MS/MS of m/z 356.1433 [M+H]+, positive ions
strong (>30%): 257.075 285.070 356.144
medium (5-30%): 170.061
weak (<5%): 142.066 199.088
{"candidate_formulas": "C19H21N3O2S (+1.6 ppm), C13H23F2N3O4S (-4.8 ppm), C15H21N3O7 (-5.4 ppm); 72 CHNOPSFCl formulas within 10 ppm", "formula": "C19H21N3O2S", "smiles": "Cc1cc(C(=O)N2CSCC2C(=O)N2CCCC2)nc2ccccc12", "instrument": "Bruker timsTOF Pro 2", "collision_energy": "20 eV", "ccs": "183.5"}
